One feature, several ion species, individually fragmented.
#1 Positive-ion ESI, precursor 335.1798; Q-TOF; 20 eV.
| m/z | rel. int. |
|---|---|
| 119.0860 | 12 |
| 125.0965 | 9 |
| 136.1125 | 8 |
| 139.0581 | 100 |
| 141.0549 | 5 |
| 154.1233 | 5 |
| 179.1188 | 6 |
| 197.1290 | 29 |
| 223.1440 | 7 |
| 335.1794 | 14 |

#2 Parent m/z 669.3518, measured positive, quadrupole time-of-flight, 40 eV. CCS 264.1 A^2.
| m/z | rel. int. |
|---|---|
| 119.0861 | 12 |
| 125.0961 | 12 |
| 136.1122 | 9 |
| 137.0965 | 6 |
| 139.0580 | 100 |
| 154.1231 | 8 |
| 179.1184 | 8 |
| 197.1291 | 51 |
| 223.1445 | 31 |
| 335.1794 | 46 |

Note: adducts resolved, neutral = 334.1725 from 335.1798 as [M+H]+, 334.1723 from 669.3518 as [2M+H]+.
Top-ranked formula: C18H26N2O2S
Main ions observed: from the [M+H]+ precursor, 197.1290 C10H17N2O2+; 139.0581 C8H11S+; 136.1125 C9H14N+; 125.0965 C8H13O+; 119.0860 C9H11+
Give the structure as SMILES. Cc1cc(C(C)NC(=O)NCC23CC2COC32CCC2)c(C)s1
